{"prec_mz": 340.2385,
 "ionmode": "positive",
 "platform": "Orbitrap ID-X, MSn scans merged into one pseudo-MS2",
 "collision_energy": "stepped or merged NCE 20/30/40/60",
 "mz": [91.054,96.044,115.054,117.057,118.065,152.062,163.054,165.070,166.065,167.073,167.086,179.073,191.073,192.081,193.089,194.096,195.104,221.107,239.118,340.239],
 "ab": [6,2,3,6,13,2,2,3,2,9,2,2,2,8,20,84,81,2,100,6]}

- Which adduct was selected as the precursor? [M+H]+
- What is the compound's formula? C21H29N3O
- Translate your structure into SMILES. CC(C)N(CCC(C(N)=O)(c1ccccc1)c1ccccn1)C(C)C
- What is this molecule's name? disopyramide
